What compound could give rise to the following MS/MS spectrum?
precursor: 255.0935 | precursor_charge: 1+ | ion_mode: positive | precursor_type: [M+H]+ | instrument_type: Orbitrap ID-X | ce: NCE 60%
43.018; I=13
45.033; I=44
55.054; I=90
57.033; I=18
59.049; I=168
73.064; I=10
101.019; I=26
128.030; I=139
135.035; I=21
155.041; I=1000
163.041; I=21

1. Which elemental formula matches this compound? C12H12F2N2O2
2. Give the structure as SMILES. CC(C)C(C(=O)O)n1cnc2cc(F)c(F)cc21
